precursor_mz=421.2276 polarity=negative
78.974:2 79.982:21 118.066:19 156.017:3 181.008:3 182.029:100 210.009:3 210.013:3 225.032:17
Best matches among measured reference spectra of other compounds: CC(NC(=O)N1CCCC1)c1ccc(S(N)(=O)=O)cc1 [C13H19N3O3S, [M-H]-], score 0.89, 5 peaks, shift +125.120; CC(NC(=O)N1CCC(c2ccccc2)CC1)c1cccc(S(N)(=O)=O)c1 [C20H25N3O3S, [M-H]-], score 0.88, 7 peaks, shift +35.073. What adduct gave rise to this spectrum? [M-H]-. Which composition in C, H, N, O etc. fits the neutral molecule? C21H34N4O3S. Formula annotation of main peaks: 225.032 C9H9N2O3S-, 182.029 C8H8NO2S-, 118.066 C8H8N-, 79.982 H2NO2S-. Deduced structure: CC(NC(=O)N1CCCN(CC2CCCCC2)CC1)c1cccc(S(N)(=O)=O)c1. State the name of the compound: 4-(cyclohexylmethyl)-N-[1-(3-sulfamoylphenyl)ethyl]-1,4-diazepane-1-carboxamide. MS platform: Bruker timsTOF Pro 2. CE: 60 eV. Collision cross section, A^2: 201.7.
